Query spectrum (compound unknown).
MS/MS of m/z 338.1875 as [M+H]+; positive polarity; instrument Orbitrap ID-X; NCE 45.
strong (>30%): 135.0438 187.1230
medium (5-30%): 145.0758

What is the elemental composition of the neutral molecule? C20H23N3O2. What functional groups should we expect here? amide, methoxy, benzene ring, imidazole. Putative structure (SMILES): CCCn1c(CCNC(=O)c2ccccc2OC)nc2ccccc21.
